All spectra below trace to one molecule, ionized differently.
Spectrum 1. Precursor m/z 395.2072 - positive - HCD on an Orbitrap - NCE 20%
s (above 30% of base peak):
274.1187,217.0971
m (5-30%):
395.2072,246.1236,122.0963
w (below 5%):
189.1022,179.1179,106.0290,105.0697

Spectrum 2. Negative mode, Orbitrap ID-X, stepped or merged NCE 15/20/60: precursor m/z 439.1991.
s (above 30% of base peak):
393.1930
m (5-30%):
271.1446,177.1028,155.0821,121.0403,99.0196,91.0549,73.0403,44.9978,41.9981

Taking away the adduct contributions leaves 394.1999 from 395.2072 as [M+H]+; 394.2009 from 439.1991 as [M+HCOO]-.
Formula: C22H26N4O3
Fragments: from the [M+H]+ precursor, 274.1187 C14H16N3O3+, 246.1236 C13H16N3O2+, 217.0971 C12H13N2O2+, 189.1022 C11H13N2O+, 122.0963 C8H12N+
Smiles: c1cc(C(=O)N2CCCC(C(=O)NCC(=O)NCCc3ccccc3)C2)ccn1
